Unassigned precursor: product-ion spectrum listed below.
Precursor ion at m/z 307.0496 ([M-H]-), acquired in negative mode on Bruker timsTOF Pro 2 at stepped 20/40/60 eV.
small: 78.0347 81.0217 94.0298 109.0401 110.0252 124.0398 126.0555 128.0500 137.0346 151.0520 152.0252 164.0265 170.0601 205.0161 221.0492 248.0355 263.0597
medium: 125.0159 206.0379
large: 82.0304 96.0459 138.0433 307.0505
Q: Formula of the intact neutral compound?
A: C14H13ClN2O4
Q: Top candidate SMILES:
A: Cc1cc(C(=O)N(CC(=O)O)Cc2ccccc2Cl)no1
